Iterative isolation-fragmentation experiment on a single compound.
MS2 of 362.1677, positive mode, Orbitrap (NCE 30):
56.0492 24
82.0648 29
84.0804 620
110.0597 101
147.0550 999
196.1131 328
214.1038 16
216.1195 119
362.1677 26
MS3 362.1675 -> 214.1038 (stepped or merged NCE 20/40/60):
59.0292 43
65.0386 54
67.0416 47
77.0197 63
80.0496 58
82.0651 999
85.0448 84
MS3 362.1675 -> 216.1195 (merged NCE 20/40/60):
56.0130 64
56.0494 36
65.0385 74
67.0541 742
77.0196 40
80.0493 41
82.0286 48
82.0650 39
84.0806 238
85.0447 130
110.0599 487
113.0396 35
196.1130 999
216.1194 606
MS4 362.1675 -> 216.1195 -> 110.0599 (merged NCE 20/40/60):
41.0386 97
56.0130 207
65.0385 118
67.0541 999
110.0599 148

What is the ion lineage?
C19H22F2N3O2+ -(C8H8N2O)-> C11H14F2NO+
C19H22F2N3O2+ -(C8H6N2O)-> C11H16F2NO+ -(C5H8F2)-> C6H8NO+
Ion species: [M+H]+
Formula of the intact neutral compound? C19H21F2N3O2
Connectivity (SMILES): O=C(CC1CC(F)(F)C1)N1CCC(n2cnc3ccccc3c2=O)CC1
